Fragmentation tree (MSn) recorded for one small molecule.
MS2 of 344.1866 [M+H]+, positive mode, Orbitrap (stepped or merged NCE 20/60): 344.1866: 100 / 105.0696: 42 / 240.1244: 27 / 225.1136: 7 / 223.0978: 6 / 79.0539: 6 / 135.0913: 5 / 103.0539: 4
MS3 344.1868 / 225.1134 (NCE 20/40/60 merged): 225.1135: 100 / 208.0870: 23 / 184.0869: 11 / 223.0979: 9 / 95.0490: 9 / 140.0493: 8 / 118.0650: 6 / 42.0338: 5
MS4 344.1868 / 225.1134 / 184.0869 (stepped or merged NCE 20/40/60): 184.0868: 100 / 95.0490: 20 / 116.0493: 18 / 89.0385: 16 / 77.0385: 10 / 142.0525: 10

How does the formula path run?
C21H22N5+, minus C8H9N gives C13H13N4+, minus C2H3N gives C11H10N3+
formula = C21H21N5
smiles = Cc1nnc(NCCc2ccccc2)c2nn(-c3ccccc3)c(C)c12
